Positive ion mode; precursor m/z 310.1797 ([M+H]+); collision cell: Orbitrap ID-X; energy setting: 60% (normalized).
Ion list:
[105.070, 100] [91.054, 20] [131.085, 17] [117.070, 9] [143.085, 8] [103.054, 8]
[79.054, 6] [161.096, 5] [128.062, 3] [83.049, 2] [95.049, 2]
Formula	C20H23NO2
Smiles	CC(NC(=O)C1(c2ccccc2)CCOCC1)c1ccccc1
